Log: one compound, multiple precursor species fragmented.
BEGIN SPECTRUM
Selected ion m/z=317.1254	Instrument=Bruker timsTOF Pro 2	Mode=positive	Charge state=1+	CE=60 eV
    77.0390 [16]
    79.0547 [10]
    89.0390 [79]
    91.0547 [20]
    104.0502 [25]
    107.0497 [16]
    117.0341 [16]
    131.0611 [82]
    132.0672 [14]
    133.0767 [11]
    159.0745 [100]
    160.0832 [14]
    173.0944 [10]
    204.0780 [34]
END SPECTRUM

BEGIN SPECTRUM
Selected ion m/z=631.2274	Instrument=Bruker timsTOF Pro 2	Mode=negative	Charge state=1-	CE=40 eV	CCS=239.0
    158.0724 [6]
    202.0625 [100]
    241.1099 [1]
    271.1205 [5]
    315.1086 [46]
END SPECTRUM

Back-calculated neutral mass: 316.1181 from 317.1254 as [M+H]+, 316.1173 from 631.2274 as [2M-H]-.
Question: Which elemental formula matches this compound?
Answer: C15H16N4O4
Question: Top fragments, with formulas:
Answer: from the [M+H]+ precursor, 117.0341 C8H5O+, 104.0502 C7H6N+, 91.0547 C7H7+, 89.0390 C7H5+, 77.0390 C6H5+
Question: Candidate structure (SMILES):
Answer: Cc1cc(C(=O)N2CCOCC2C(=O)O)ccc1-n1cncn1
